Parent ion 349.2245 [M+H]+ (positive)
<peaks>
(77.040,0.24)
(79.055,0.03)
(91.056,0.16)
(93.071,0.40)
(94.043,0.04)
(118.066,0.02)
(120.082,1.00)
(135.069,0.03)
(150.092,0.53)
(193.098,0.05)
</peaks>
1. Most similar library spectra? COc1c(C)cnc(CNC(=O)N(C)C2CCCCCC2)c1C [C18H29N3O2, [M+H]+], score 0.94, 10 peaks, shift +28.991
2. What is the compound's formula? C18H28N4O3
3. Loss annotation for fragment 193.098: C8H16N2O
4. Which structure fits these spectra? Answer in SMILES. COc1c(C)cnc(CNC(=O)NCCC(=O)NC2CCCC2)c1C
5. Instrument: Bruker timsTOF Pro 2
6. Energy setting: 60 eV
